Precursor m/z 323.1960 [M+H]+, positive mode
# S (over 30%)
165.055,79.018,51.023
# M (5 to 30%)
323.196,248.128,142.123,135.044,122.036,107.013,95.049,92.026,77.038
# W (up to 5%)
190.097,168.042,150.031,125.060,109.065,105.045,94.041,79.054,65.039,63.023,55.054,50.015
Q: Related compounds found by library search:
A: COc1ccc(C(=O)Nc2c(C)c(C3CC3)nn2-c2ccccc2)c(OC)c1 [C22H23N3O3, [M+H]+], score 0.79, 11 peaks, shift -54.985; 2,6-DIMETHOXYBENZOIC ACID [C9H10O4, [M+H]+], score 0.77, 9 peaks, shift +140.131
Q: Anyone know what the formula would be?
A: C17H26N2O4
Q: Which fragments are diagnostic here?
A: 135.044 = methylenedioxybenzyl or methoxybenzoyl; 77.038 = phenyl
Q: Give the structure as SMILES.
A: COCCN1CCC(NC(=O)c2ccc(OC)cc2OC)CC1
Q: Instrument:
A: Orbitrap ID-X, MSn scans merged into one pseudo-MS2
Q: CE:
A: NCE 20/30/40/60 merged
